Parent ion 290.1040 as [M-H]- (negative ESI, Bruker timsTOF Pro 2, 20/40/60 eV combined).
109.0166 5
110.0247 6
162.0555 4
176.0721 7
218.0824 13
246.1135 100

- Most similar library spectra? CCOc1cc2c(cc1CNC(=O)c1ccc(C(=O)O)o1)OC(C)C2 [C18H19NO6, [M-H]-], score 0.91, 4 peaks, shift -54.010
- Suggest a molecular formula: C15H17NO5
- In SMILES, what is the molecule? O=C(O)c1ccc(C(=O)NC2C3CCOC3C23CCC3)o1
- Annotated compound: 5-({4-oxaspiro[bicyclo[3.2.0]heptane-6,1'-cyclobutan]-7-yl}carbamoyl)furan-2-carboxylic acid
